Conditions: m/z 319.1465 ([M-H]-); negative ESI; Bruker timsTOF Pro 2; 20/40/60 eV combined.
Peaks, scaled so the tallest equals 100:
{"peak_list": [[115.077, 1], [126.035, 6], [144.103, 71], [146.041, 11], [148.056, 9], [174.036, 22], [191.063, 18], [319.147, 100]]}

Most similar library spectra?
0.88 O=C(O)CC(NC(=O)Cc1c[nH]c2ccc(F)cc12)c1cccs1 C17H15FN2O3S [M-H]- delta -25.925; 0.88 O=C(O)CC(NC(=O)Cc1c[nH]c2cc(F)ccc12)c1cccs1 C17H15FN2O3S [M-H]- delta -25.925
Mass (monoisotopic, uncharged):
320.1536
Identify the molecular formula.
C17H21FN2O3
MS2 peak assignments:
191.063 C10H8FN2O-; 174.036 C10H5FNO-; 148.056 C9H7FN-; 146.041 C9H5FN-; 144.103 C7H14NO2-
Tentative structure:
CCC(CC)(CNC(=O)Cc1c[nH]c2ccc(F)cc12)C(=O)O
